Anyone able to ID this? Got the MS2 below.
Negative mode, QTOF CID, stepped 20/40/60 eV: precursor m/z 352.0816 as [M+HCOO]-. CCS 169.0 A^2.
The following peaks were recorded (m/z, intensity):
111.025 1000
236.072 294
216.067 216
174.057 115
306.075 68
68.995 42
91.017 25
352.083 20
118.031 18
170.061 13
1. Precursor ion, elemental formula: C14H14F4NO5-
2. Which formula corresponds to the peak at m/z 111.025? C6H4FO-
3. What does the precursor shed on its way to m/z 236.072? C2H3F3O2
4. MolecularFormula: C13H13F4NO3
5. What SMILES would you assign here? O=C(COc1ccccc1F)N1CCC(O)(C(F)(F)F)C1
